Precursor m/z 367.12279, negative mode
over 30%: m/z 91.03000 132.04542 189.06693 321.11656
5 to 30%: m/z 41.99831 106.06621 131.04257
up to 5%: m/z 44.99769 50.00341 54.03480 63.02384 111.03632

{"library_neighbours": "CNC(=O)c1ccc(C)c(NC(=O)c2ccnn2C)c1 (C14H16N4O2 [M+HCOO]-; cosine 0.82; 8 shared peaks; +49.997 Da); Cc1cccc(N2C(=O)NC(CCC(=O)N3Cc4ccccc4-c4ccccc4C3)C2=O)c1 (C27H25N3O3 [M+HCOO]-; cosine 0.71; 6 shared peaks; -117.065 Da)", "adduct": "[M+HCOO]-", "candidate_formulas": "C10H22N6O2S2 (+0.1 ppm), C15H16F2N4O2 (+1.4 ppm), C12H20ClF5N2 (+3.3 ppm); 23 CHNOPSFCl formulas within 5 ppm", "formula": "C15H16F2N4O2", "precursor_ion": "C16H17F2N4O4-", "fragments": "321.11656 C15H15F2N4O2-, 189.06693 C10H9N2O2-, 132.04542 C8H6NO-, 106.06621 C7H8N-, 91.03000 C5H3N2-", "neutral_losses": "CH2O2 (formic acid from the adduct) to 321.11656", "name": "3-(difluoromethyl)-1-methyl-N-[2-methyl-5-(methylcarbamoyl)phenyl]-1H-pyrazole-4-carboxamide", "smiles": "CNC(=O)c1ccc(C)c(NC(=O)c2cn(C)nc2C(F)F)c1", "instrument": "Orbitrap ID-X, MSn scans merged into one pseudo-MS2", "collision_energy": "merged NCE 15/20/40/60"}
